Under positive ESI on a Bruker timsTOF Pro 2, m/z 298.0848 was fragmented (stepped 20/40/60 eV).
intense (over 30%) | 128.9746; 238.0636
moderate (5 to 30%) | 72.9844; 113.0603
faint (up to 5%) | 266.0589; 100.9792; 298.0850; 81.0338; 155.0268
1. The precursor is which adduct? [M+H]+
2. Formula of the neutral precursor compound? C14H16ClNO4
3. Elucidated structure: COC(=O)C1(N(C(=O)c2ccc(Cl)o2)C2CC2)CCC1
